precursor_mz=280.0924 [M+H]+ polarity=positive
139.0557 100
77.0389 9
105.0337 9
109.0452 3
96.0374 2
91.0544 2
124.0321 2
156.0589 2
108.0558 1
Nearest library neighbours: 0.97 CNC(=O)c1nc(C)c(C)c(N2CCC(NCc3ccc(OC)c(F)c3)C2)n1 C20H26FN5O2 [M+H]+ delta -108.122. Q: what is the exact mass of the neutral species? 279.0842. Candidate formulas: C13H14FN3OS (+3.4 ppm), C13H17N3S2 (-4.5 ppm), C7H17Cl2F2N5 (+7.9 ppm); 31 CHNOPSFCl formulas within 10 ppm. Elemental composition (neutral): C13H14FN3OS. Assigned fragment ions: 139.0557 C8H8FO+; 105.0337 C7H5O+; 77.0389 C6H5+. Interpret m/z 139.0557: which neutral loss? C5H7N3S. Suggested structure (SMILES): O(C)c1ccc(CSc2nc(C)cc(N)n2)cc1F. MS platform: Bruker timsTOF Pro 2. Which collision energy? 40 eV. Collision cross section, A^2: 162.7.
